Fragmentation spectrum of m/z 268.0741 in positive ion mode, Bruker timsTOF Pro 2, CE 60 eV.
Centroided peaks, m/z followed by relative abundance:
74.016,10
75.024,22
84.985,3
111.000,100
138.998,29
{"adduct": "[M+H]+", "neutral_mass": "267.0662", "precursor_ion": "C13H15ClNO3+", "fragments": "111.000 C6H4Cl+, 75.024 C6H3+, 74.016 C6H2+", "formula": "C13H14ClNO3", "rdbe": "7", "groups": "carboxylic acid, amide, benzene ring, aryl chloride", "name": "1-(2-chlorobenzamido)cyclopentane-1-carboxylic acid", "smiles": "O=C(NC1(C(=O)O)CCCC1)c1ccccc1Cl"}
